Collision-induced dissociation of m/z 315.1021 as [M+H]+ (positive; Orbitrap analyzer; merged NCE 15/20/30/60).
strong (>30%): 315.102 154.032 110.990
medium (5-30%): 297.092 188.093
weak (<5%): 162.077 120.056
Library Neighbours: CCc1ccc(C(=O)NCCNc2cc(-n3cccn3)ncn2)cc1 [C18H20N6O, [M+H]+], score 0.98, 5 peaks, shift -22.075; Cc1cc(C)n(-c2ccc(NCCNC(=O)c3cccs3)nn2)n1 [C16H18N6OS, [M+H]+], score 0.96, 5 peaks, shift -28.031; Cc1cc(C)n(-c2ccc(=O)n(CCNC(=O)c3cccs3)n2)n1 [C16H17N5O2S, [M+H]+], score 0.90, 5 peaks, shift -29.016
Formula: C14H14N6OS
Smiles: O=C(NCCNc1ccc(-n2cccn2)nn1)c1cccs1
Name: N-(2-((6-(1H-pyrazol-1-yl)pyridazin-3-yl)amino)ethyl)thiophene-2-carboxamide
